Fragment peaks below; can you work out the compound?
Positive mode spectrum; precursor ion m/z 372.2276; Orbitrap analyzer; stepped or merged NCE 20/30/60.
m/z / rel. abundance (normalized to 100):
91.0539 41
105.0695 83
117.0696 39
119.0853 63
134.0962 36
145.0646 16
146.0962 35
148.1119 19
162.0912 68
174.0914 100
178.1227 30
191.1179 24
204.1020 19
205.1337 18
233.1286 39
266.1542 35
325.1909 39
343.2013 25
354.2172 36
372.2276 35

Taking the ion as [M+H]+, the neutral mass is 372.2276 - 1.0073 = 371.2203 Da.
Got 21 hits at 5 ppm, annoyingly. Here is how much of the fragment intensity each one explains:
C16H30ClN7O +0.8 ppm, 85%
C15H30N7O2P +1.2 ppm, 100%
C21H29N3O3 -1.5 ppm, 100%
C14H26FN9O2 +2.6 ppm, 95%
C14H29N9OS -3.4 ppm, 95%
Candidate C21H29N3O3 preferred (-1.5 ppm, RDBE 9); candidates such as C15H30N7O2P achieve the same coverage only with more heteroatom kinds.
Going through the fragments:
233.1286 C13H17N2O2+, loss of C8H13NO
174.0914 C11H12NO+, loss of C10H18N2O2
162.0912 C10H12NO+, loss of C11H18N2O2
105.0695 C8H9+, loss of C13H21N3O3
91.0539 C7H7+, loss of C14H23N3O3; benzyl/tropylium
The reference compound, CC(=O)NCC12CC(C(=O)NCCc3ccccc3)(C1)C1(CCNCC1)O2, has the formula C21H29N3O3.
